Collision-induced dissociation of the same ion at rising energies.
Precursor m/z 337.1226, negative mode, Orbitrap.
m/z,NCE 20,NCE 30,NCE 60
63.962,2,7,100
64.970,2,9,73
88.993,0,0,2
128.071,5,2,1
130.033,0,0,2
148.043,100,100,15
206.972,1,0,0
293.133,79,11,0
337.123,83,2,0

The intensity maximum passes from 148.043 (C5H10NO2S-) at low energy to 63.962 (O2S-) at high energy.
1. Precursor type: [M-H]-
2. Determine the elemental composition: C16H22N2O4S
3. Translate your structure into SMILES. O=C(O)C1CCCN(S(=O)(=O)N(Cc2ccccc2)C2CC2)C1
